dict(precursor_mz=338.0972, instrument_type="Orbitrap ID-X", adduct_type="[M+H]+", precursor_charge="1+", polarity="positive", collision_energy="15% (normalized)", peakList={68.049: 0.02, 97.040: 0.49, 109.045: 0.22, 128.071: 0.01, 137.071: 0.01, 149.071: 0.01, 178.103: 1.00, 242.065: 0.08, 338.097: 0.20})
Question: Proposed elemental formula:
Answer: C15H16FN3O3S
Question: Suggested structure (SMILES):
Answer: O=S(=O)(Cc1cccc(F)c1)N1CCC(Oc2cccnn2)C1
